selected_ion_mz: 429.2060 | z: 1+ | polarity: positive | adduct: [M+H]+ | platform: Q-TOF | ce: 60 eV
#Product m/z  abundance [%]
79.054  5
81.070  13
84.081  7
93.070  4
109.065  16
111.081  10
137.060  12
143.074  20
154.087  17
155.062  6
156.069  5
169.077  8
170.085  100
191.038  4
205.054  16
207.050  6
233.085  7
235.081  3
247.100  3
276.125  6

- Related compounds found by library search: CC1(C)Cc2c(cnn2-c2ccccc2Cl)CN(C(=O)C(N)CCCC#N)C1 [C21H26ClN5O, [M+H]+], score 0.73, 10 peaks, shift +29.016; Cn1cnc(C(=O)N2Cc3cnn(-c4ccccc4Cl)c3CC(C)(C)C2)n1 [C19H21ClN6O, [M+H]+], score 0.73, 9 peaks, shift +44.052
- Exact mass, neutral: 428.1979
- Molecular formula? C23H29ClN4O2
- In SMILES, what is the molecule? CC1(C)Cc2c(cnn2-c2ccccc2Cl)CN(C(=O)CCC2(C)CCC(=O)N2)C1
